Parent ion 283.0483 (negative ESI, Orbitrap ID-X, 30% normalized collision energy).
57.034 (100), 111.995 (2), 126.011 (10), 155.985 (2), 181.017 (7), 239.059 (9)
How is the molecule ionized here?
[M-H]-
Neutral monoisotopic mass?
284.0564
What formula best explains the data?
C12H13ClN2O4
Main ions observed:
239.059 C11H12ClN2O2-; 181.017 C8H6ClN2O-; 57.034 C3H5O-
Give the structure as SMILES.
O=C(O)CC1COCCN1C(=O)c1ccc(Cl)cn1
